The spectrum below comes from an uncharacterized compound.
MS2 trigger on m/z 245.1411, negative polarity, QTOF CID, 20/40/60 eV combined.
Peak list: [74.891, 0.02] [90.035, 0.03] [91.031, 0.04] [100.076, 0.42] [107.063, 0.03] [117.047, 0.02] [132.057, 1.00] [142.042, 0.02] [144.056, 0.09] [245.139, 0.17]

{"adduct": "[M-H]-", "formula": "C13H18N4O", "smiles": "CCCNC(=O)CCNc1nc(C)ccc1C#N"}
